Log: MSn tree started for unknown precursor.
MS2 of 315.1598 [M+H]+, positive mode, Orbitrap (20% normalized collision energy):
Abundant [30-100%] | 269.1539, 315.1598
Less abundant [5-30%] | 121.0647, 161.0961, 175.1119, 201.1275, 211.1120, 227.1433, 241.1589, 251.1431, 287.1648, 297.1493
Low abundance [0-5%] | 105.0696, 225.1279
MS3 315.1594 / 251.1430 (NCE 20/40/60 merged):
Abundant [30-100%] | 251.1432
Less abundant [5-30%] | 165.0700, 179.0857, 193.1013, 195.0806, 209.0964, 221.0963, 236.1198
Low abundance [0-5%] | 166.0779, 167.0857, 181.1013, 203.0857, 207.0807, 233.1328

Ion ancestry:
C19H23O4+, minus CH4O3 gives C18H19O+
So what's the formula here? C19H22O4
Which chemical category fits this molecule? Prenol lipids / Diterpenoids
What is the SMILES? CC1=CC(=O)CC2C1CCC(C)C21COC(c2ccoc2)C1=O
